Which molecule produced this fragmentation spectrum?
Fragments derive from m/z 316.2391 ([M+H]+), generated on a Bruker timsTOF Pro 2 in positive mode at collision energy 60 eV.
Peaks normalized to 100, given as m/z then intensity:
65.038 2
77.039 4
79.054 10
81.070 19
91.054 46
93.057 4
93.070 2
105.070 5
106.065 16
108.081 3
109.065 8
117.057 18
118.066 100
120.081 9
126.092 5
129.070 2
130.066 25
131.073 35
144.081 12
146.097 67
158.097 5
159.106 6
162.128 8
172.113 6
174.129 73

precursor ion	C19H30N3O+
fragments	174.129 C12H16N+; 146.097 C10H12N+; 118.066 C8H8N+
formula	C19H29N3O
groups	amide; primary amine; aniline nitrogen; benzene ring; piperidine
smiles	C1CC(N)CC(C(=O)NCc2ccccc2N2CCCCC2)C1
